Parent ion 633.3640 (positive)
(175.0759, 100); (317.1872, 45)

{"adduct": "[2M+H]+", "formula": "C18H24N2O3", "precursor_ion": "C36H49N4O6+", "fragments": "317.1872 C18H25N2O3+; 175.0759 C11H11O2+", "name": "3-cyclopropyl-N-(2,2-dimethyl-6-oxopiperidin-3-yl)-4-methoxybenzamide", "smiles": "COc1ccc(C(=O)NC2CCC(=O)NC2(C)C)cc1C1CC1", "instrument": "Bruker timsTOF Pro 2", "collision_energy": "20/40/60 eV combined", "ccs": "256.7"}
